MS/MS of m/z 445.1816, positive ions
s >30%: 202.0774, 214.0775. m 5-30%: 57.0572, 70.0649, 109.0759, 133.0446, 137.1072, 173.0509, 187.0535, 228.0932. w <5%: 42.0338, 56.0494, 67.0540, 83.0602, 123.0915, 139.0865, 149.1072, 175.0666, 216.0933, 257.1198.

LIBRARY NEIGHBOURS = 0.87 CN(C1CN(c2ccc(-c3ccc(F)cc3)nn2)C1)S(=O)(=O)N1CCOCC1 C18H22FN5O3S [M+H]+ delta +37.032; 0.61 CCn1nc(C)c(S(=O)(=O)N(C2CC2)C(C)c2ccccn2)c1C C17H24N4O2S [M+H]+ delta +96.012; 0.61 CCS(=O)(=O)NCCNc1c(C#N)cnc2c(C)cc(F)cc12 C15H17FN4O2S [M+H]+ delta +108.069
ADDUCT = [M+H]+
FORMULA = C21H25FN6O2S
SMILES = CCn1nc(C)c(S(=O)(=O)N(C)C2CN(c3ccc(-c4ccc(F)cc4)nn3)C2)c1C
INSTRUMENT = Orbitrap ID-X
COLLISION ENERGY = 60% (normalized)
